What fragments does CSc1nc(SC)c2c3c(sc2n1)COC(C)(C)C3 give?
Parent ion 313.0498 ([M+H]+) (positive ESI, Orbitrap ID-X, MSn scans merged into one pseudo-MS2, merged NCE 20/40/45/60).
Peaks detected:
DOMINANT, over 30%: 255.0078 313.0502
INTERMEDIATE, 5 to 30%: 207.0045 221.0202 222.0280 239.9844 191.9810 149.0293 224.9610
MINOR, up to 5%: 182.0093 175.0325 173.0168
